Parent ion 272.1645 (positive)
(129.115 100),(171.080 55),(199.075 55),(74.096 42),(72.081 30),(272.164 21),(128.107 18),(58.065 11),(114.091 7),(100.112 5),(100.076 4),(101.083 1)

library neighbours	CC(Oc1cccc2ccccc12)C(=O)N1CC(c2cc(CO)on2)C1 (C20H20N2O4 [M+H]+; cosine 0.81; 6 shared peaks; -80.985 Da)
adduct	[M+H]+
neutral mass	271.1572
formula	C17H21NO2
fragments	199.075 C13H11O2+, 171.080 C12H11O+, 129.115 C7H15NO+
neutral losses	C4H11N (diethylamine) to 199.075
class	Naphthalenes
smiles	c1ccc2cccc(OC(C)C(=O)N(CC)CC)c2c1
name	Napropamide
instrument	Orbitrap ID-X
collision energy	NCE 20
